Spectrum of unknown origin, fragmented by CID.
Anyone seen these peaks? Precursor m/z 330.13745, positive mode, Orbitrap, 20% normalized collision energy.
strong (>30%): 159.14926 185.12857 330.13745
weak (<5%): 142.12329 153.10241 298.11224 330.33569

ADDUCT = [M+H]+
PRECURSOR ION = C15H22ClFN3O2+
FRAGMENTS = 185.12857 C9H17N2O2+, 159.14926 C8H19N2O+, 153.10241 C8H13N2O+
FORMULA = C15H21ClFN3O2
SMILES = COCCN1CCC(CNC(=O)Nc2ccc(F)c(Cl)c2)C1
